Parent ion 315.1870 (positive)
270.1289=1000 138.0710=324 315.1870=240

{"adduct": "[M+H]+", "formula": "C19H23FN2O", "precursor_ion": "C19H24FN2O+", "smiles": "c1ccc(CCC(=O)NCC(c2ccc(F)cc2)N(C)C)cc1", "instrument": "Orbitrap ID-X", "collision_energy": "15% (normalized)"}
